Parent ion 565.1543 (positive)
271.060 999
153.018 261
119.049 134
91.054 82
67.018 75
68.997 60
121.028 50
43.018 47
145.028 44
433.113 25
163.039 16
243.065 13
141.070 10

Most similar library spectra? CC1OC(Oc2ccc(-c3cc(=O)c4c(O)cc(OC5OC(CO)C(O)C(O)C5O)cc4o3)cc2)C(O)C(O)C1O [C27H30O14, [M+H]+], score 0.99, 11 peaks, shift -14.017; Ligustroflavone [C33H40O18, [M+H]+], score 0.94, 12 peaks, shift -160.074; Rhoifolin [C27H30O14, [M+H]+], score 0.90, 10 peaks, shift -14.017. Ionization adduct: [M+H]+. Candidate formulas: C19H31Cl2N10O2PS (+0.6 ppm), C26H28O14 (-1.6 ppm), C20H33ClO16 (+2.3 ppm), C29H27ClFN4O3P (-4.1 ppm); 378 CHNOPSFCl formulas within 5 ppm. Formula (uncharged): C26H28O14. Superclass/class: Flavonoid glycosides. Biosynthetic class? Shikimates and Phenylpropanoids; Flavonoids. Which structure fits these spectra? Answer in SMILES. O=c1cc(-c2ccc(O)cc2)oc2cc(OC3OC(CO)C(O)C(O)C3OC3OCC(O)(CO)C3O)cc(O)c12. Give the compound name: apiin. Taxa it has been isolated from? Petroselinum crispum, Linum salsoloides, Limonium axillare, Lens culinaris and others. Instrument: Orbitrap ID-X, MSn scans merged into one pseudo-MS2. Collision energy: merged NCE 15/20/30/40/60.
